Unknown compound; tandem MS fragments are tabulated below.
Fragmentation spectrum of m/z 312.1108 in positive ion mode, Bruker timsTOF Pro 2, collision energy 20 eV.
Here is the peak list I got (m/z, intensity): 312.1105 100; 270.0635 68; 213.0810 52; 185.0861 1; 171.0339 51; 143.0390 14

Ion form [M+H]+; neutral M computed as 312.1108 - 1.0073 = 311.1035.
40 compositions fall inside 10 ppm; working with C10H16F3N5OS (+2.4 ppm; RDBE 4).
Given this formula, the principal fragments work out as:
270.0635 C7H11F3N5OS+, loss of propene (C3H6)
213.0810 C8H13N4OS+, loss of C2H4F3N
171.0339 C5H7N4OS+, loss of C5H10F3N
143.0390 C4H7N4S+, loss of C6H10F3NO
Matched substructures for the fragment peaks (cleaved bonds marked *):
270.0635 *n1c(N)nnc1SC(C)C(=O)NCC(F)(F)F
213.0810 *C(=O)C(C)Sc1nnc(N)n1C(C)C
171.0339 *C(=O)C(C)Sc1nnc(N)n1*
The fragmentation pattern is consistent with CC(Sc1nnc(N)n1C(C)C)C(=O)NCC(F)(F)F, formula C10H16F3N5OS.
